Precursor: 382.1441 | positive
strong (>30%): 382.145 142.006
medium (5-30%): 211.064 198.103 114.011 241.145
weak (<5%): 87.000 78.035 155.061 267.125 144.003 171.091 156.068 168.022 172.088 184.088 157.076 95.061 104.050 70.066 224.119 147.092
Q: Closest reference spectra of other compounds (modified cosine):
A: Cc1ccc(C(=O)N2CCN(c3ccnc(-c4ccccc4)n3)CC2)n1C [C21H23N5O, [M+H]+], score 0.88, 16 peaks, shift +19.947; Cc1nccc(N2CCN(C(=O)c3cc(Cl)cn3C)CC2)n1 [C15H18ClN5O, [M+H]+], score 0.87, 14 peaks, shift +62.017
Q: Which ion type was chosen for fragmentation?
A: [M+H]+
Q: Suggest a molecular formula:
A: C20H20ClN5O
Q: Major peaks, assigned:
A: 211.064 C10H12ClN2O+, 198.103 C12H12N3+, 142.006 C6H5ClNO+
Q: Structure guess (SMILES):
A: Cn1cc(Cl)cc1C(=O)N1CCN(c2ccnc(-c3ccccc3)n2)CC1
Q: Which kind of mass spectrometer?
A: Bruker timsTOF Pro 2
Q: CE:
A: 20/40/60 eV combined
Q: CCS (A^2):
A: 199.2
